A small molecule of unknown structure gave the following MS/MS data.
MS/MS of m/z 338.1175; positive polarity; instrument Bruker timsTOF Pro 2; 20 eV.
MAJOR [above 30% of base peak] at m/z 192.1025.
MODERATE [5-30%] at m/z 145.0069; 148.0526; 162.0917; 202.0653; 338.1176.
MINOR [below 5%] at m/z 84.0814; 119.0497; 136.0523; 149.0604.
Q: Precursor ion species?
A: [M+H]+
Q: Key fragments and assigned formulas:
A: 192.1025 C11H14NO2+, 162.0917 C10H12NO+, 149.0604 C9H9O2+, 148.0526 C4H10N3OS+, 145.0069 C4H5N2O2S+
Q: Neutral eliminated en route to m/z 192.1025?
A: C4H6N2O2S
Q: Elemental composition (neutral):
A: C15H19N3O4S
Q: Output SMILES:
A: CCN(CC1COc2ccccc2O1)S(=O)(=O)c1cnn(C)c1
Q: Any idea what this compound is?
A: N-[(2,3-dihydro-1,4-benzodioxin-2-yl)methyl]-N-ethyl-1-methyl-1H-pyrazole-4-sulfonamide
